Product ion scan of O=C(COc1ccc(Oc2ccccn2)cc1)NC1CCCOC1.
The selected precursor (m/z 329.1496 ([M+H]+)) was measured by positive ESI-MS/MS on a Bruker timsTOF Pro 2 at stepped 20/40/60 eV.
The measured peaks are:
78.034 8 C5H4N+
85.065 3 C5H9O+
99.068 4 C5H9NO+
159.068 4 C10H9NO+
170.060 11 C11H8NO+
172.076 5 C11H10NO+
186.055 6 C11H8NO2+
187.062 3 C11H9NO2+
188.071 4 C11H10NO2+
200.071 20 C12H10NO2+
227.082 6 C13H11N2O2+
228.068 7 C13H10NO3+
311.139 7 C18H19N2O3+
329.150 100 C18H21N2O4+
